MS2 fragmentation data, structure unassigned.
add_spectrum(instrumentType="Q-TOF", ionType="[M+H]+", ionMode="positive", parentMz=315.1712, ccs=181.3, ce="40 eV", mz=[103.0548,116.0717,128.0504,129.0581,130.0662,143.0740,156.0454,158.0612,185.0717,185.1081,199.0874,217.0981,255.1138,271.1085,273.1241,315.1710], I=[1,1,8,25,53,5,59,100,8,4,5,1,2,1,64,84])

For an [M+H]+ ion, the uncharged species has mass 315.1712 - 1.0073 = 314.1639 Da.
Filtering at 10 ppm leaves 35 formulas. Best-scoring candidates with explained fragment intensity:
C9H24FN6O3P +2.5 ppm, 72%
C18H22N2O3 +2.8 ppm, 100%
C8H20F2N8O3 +4.1 ppm, 89%
C11H19FN8O2 +7.7 ppm, 48%
The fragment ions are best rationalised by C18H22N2O3 (delta +2.8 ppm, RDBE 9).
Peak-by-peak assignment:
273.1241 C15H17N2O3+, loss of propene (C3H6)
158.0612 C10H8NO+, loss of C8H15NO2
156.0454 C10H6NO+, loss of C8H17NO2
130.0662 C9H8N+, loss of C9H15NO3
129.0581 C9H7N+, loss of C9H16NO3
Cleavage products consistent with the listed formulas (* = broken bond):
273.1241 *OCC1CN(C(=O)c2ccc3ncccc3c2)CCO1
158.0612 *C(=O)c1ccc2ncccc2c1
156.0454 *C(=O)c1ccc2ncccc2c1
130.0662 *c1ccc2ncccc2c1
Which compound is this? 6-{2-[(propan-2-yloxy)methyl]morpholine-4-carbonyl}quinoline, C18H22N2O3, SMILES C(C)(C)OCC1CN(C(=O)c2ccc3ncccc3c2)CCO1.
